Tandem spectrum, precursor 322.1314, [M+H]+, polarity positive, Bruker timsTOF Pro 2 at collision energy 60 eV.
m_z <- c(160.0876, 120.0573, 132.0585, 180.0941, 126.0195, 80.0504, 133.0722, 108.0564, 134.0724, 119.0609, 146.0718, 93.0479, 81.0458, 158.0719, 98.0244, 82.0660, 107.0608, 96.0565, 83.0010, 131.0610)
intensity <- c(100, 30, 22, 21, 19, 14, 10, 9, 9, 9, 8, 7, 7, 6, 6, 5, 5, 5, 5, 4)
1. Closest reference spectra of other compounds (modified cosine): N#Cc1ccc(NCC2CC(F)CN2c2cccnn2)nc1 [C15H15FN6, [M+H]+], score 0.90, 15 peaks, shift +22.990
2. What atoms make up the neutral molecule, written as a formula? C14H16FN5O3
3. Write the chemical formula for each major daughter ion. 180.0941 C9H11FN3+; 146.0718 C8H8N3+; 126.0195 C5H4NO3+; 119.0609 C7H7N2+; 82.0660 C5H8N+
4. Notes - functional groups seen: amide, methoxy, pyrrolidine
5. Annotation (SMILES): COc1cc(C(=O)NCC2CC(F)CN2c2cccnn2)on1
